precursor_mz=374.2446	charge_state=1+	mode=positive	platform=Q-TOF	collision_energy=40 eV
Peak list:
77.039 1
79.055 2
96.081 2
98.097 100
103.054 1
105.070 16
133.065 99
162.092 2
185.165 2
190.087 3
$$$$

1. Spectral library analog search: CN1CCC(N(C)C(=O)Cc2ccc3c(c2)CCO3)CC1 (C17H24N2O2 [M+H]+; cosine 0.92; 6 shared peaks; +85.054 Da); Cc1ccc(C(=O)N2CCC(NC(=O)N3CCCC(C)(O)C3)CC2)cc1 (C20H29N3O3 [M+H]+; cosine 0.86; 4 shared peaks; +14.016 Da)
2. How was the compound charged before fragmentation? [M+H]+
3. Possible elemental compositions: C14H31N9OS (+0.3 ppm), C21H31N3O3 (+2.1 ppm), C19H33F2N3S (+2.7 ppm), C21H31F4N (-5.2 ppm), C18H32F5NO (-8.3 ppm); 29 CHNOPSFCl formulas within 10 ppm
4. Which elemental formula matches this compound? C21H31N3O3
5. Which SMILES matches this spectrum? C1(CN2CCOCC2)CCN(C(=O)CNC(=O)c2cc(C)cc(C)c2)CC1
